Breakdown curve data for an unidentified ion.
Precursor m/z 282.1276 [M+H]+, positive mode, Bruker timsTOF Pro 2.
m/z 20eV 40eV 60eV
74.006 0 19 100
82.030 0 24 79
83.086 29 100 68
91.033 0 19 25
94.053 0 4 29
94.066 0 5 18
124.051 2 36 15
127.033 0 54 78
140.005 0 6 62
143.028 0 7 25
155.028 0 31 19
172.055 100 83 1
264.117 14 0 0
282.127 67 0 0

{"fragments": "264.117 C13H18N3OS+; 172.055 C6H10N3OS+; 155.028 C6H7N2OS+; 143.028 C5H7N2OS+; 140.005 C5H4N2OS+; 127.033 C5H7N2S+; 124.051 C5H6N3O+; 94.066 C6H8N+", "formula": "C13H19N3O2S", "smiles": "C=C(C)CC(C)C(=O)NCc1cc(=O)nc(SC)[nH]1"}
